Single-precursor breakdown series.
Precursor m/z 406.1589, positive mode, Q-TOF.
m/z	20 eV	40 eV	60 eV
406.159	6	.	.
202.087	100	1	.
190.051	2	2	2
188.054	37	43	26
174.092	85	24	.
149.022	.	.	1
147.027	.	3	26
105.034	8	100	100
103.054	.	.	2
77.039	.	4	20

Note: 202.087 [C12H12NO2+] is the top peak at low CE, replaced by 105.034 [C7H5O+] once the energy is high.
1. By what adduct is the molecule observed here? [M+H]+
2. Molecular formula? C23H23N3O2S
3. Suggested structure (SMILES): Cc1nc(-c2ccc(CNC(=O)C3CCCN3C(=O)c3ccccc3)cc2)cs1
4. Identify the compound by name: 1-benzoyl-N-{[4-(2-methyl-1,3-thiazol-4-yl)phenyl]methyl}pyrrolidine-2-carboxamide
